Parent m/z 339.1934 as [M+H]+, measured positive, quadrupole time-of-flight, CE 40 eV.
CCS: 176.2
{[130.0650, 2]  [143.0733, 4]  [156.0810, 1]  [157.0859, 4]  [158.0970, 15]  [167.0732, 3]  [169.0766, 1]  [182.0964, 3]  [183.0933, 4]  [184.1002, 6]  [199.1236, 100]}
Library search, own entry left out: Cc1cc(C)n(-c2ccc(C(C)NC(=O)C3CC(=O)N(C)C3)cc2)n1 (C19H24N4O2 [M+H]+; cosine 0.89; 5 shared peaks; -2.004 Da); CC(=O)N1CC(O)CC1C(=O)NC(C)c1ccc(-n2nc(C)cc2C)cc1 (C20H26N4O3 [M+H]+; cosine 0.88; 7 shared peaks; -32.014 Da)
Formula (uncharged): C18H22N6O
Peak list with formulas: 199.1236 C13H15N2+; 184.1002 C12H12N2+; 183.0933 C12H11N2+
Translate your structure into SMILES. Cc1ccccc1-n1nc(C)c(CN(C)C(=O)Cn2cncn2)c1C
